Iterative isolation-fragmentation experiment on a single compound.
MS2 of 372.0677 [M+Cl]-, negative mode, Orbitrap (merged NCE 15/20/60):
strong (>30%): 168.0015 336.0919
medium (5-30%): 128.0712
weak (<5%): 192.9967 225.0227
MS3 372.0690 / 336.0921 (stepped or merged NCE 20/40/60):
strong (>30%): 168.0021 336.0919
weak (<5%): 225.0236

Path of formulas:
C16H17Cl2FN3O2-, minus ClH gives C16H16ClFN3O2-
FORMULA	C16H17ClFN3O2
SMILES	CNC(=O)C1CCCCN1C(=O)c1[nH]c2ccc(F)cc2c1Cl
NAME	1-(3-chloro-5-fluoro-1H-indole-2-carbonyl)-N-methylpiperidine-2-carboxamide
